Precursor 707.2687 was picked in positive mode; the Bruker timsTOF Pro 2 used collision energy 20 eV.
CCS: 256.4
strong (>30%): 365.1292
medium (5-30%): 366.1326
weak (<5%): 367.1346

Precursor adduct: [2M+Na]+. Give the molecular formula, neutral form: C16H20F2N2O4. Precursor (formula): C32H40F4N4NaO8+. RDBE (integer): 7.
